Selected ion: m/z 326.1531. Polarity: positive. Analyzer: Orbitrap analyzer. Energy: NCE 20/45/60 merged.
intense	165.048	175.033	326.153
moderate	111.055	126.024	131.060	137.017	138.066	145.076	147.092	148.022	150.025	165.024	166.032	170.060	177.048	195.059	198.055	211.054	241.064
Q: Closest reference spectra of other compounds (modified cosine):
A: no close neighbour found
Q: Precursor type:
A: [M+H]+
Q: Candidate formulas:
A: C15H23N3O3S (-0.6 ppm), C15H20F5NO (-2.1 ppm), C23H19NO (-2.6 ppm), C15H26ClF2NS (+4.8 ppm); 18 CHNOPSFCl formulas within 5 ppm
Q: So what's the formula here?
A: C15H23N3O3S
Q: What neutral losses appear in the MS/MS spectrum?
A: C5H11N (piperidine) to 241.064
Q: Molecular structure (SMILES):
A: O=S(=O)(c1cccnc1N1CCC(CO)C1)N1CCCCC1
